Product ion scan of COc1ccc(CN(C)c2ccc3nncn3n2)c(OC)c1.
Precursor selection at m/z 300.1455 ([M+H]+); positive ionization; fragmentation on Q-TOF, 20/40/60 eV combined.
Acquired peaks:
151.0758[100.0](C9H11O2+)  300.1460[67.4](C15H18N5O2+)  121.0648[64.2](C8H9O+)  91.0546[28.8](C7H7+)  77.0391[12.9](C6H5+)  78.0466[8.2](C6H6+)  148.0621[4.9](C6H6N5+)  106.0417[4.0]
